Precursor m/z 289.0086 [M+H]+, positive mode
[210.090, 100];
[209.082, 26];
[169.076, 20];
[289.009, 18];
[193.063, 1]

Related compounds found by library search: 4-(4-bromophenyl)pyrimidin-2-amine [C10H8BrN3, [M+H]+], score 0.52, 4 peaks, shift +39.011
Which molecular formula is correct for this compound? C12H9BrN4
Major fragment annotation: 210.090 C12H10N4+; 209.082 C12H9N4+
Predicted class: Organoheterocyclic compounds / Indoles and derivatives
NP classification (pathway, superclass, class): Alkaloids > Histidine alkaloids > Imidazole alkaloids
Structural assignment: c1[nH]c2ccc(Br)cc2c1-c1ccnc(N)n1
What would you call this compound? 4-(5-bromo-1H-indol-3-yl)pyrimidin-2-amine
Which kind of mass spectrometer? Orbitrap ID-X
Energy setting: NCE 45%
